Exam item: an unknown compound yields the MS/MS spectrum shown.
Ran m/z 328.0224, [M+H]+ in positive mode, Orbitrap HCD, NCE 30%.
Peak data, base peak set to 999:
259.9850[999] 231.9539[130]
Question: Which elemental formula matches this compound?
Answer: C11H14BrN5S
Question: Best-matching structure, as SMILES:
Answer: CSc1ncc(Br)c(NCCCn2ccnc2)n1
